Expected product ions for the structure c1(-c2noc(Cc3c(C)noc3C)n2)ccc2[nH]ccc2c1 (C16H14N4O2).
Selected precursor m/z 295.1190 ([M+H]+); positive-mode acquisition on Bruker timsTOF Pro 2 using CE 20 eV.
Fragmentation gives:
110.061:14.0
158.072:100.0
172.088:29.6
225.115:8.4
226.099:25.2
253.107:31.0
254.092:8.3
255.096:7.6
CCS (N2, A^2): 240.6
